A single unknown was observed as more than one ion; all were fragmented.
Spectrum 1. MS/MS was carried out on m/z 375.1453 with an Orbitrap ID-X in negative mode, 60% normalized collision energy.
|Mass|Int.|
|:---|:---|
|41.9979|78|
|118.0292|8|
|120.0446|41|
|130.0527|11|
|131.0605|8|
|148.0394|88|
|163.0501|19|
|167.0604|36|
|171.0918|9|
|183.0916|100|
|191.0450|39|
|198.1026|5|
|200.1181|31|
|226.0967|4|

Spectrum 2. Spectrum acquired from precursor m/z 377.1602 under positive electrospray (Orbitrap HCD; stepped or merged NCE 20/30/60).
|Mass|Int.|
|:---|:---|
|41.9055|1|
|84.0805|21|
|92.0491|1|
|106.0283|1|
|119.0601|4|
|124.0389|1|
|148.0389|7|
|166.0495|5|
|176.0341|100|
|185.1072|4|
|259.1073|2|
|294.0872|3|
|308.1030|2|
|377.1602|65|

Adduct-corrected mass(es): 376.1526 from 375.1453 as [M-H]-, 376.1529 from 377.1602 as [M+H]+.
Question: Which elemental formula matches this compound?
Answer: C21H20N4O3
Question: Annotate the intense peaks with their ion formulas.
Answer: from the [M-H]- precursor, 191.0450 C9H7N2O3-, 183.0916 C12H11N2-, 148.0394 C8H6NO2-, 120.0446 C7H6NO-, 41.9979 CNO-
Question: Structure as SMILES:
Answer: O=C1COc2ccc(C(=O)N3CCCCC3c3nc4ccccc4[nH]3)cc2N1
